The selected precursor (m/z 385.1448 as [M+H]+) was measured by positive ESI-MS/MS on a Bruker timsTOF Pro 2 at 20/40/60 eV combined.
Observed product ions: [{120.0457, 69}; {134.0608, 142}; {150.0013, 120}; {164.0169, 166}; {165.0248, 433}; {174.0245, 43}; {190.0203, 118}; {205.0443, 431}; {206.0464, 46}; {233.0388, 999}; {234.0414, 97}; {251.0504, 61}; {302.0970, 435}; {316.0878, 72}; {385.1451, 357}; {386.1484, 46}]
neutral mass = 384.1368
precursor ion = C18H21N6O2S+
formula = C18H20N6O2S
groups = amide, methoxy, aniline nitrogen, benzene ring, pyrrolidine, thiazole
smiles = COc1ccc(Nc2nc(C(=O)N3CCCC3c3nncn3C)cs2)cc1
